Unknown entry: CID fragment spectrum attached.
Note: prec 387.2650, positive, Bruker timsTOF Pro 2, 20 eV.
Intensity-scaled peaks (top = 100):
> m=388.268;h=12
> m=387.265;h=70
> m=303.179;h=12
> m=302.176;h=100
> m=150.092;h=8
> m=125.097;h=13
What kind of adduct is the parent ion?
[M+H]+
MONOISOTOPIC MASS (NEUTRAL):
386.2569
Calculated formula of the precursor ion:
C23H35N2O3+
Fragment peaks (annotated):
302.176 C18H24NO3+, 150.092 C9H12NO+, 125.097 C8H13O+
State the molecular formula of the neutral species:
C23H34N2O3
Anyone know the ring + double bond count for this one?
8
Structure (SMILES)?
COc1ccccc1C(CNC(=O)C1(C2CC2)CCOCC1)N1CCCCC1
